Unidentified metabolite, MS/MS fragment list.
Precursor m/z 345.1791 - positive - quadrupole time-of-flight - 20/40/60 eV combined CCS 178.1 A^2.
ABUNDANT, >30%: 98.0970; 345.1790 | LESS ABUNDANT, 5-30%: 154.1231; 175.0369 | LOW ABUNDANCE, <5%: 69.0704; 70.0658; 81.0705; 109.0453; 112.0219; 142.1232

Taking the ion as [M+H]+, the neutral mass is 345.1791 - 1.0073 = 344.1718 Da.
Mass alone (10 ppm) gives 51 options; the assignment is C17H23F3N2O2, error +1.9 ppm, RDBE 6.
Explained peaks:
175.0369 C8H6F3O+, loss of C9H18N2O
154.1231 C9H16NO+, loss of C8H8F3NO
142.1232 C8H16NO+, loss of C9H8F3NO
98.0970 C6H12N+, loss of C11H12F3NO2
69.0704 C5H9+, loss of C12H15F3N2O2
Matched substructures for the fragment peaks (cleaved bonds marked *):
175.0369 *Cc1cccc(OC(F)(F)F)c1
154.1231 *C1CCN(C(=O)CC)CC1C
142.1232 *CCN(CC(*)C)C(=O)CC
98.0970 *C1CCN(*)CC1C
Best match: CCC(=O)N1CCC(NCc2cccc(OC(F)(F)F)c2)C(C)C1 [C17H23F3N2O2]
